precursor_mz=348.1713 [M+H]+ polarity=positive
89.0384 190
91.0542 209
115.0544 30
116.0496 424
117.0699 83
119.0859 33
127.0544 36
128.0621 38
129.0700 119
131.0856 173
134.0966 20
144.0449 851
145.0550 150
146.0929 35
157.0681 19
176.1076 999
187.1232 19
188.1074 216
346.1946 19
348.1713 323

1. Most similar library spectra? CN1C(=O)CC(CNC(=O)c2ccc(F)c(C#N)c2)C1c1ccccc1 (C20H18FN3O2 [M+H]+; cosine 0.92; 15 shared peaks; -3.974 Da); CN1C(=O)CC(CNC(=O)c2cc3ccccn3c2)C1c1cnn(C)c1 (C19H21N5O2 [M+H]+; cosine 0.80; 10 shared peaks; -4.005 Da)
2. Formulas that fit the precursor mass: C16H24F3N3S (-0.8 ppm), C21H21N3O2 (+1.9 ppm), C11H19F2N9O2 (+3.0 ppm), C11H27FN3O6P (+5.4 ppm), C18H25N3O2S (-7.8 ppm); 52 CHNOPSFCl formulas within 10 ppm
3. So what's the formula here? C21H21N3O2
4. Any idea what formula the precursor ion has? C21H22N3O2+
5. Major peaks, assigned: 188.1074 C12H14NO+; 176.1076 C11H14NO+; 144.0449 C9H6NO+; 131.0856 C10H11+; 129.0700 C10H9+; 116.0496 C8H6N+; 91.0542 C7H7+; 89.0384 C7H5+
6. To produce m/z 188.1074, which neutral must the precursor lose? C9H8N2O
7. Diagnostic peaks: 91.0542 = benzyl/tropylium
8. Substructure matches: amide; lactam; nitrile; benzene ring
9. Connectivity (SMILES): Cc1ccc(C(=O)NCC2CC(=O)N(C)C2c2ccccc2)cc1C#N
10. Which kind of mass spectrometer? Bruker timsTOF Pro 2
11. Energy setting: stepped 20/40/60 eV
12. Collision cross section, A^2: 192.8
